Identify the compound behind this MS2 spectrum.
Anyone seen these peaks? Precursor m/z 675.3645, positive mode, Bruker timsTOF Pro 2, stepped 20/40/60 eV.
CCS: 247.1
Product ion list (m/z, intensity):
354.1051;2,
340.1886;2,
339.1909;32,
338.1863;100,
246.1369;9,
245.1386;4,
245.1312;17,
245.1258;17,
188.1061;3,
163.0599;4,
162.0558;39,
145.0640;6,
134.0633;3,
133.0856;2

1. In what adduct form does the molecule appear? [2M+H]+
2. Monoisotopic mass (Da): 337.1790
3. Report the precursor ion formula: C40H47N6O4+
4. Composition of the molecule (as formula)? C20H23N3O2
5. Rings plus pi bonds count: 11
6. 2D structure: CNC(=O)c1cccc(C(=O)N2CCCC(Nc3ccccc3)C2)c1
7. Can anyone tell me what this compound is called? N-methyl-3-[3-(phenylamino)piperidine-1-carbonyl]benzamide
